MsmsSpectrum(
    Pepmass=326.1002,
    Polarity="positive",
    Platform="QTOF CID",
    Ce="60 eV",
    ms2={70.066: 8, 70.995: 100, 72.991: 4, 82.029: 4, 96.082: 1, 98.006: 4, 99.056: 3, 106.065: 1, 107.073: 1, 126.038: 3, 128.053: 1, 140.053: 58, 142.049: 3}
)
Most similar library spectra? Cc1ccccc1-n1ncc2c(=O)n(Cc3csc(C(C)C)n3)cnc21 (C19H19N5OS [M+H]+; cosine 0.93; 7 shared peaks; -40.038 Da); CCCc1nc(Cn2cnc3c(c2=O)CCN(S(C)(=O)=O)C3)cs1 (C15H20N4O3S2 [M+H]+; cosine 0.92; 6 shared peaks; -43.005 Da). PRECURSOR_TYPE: [M+H]+. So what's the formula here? C14H19N3O2S2. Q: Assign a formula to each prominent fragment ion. 140.053 C7H10NS+; 98.006 C4H4NS+; 70.995 C3H3S+. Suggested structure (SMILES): O=C(Nc1cc(C)no1)C(C)SCc1csc(C(C)C)n1.
